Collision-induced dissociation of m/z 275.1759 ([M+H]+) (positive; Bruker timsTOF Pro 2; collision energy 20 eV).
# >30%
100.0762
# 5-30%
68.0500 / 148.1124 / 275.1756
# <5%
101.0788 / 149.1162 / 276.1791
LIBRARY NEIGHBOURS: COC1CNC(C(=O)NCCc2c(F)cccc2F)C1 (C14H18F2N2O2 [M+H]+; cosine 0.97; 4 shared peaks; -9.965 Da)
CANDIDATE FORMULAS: C16H22N2O2 (+1.8 ppm), C13H23FN2O3 (-2.4 ppm), C14H27O3P (-4.2 ppm), C11H22F4N2O (+6.6 ppm), C9H19FN8O (+7.4 ppm); 8 CHNOPSFCl formulas within 10 ppm
FORMULA: C16H22N2O2
FRAGMENTS: 148.1124 C10H14N+; 100.0762 C5H10NO+; 68.0500 C4H6N+
NAME: 1-[(2R,4R)-4-methoxypyrrolidine-2-carbonyl]-3,3-dimethyl-2,3-dihydro-1H-indole
SMILES: COC1CNC(C(=O)N2CC(C)(C)c3ccccc32)C1
